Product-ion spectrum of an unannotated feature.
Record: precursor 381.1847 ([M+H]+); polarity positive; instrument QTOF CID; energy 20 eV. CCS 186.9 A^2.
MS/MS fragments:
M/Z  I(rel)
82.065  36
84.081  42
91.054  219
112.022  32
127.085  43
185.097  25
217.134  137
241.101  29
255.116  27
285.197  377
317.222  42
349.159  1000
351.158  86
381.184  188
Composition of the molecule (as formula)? C19H28N2O4S
Connectivity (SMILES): C1CN(S(=O)(=O)Cc2ccccc2)CCC1NC(=O)CC1(OC)CCC1
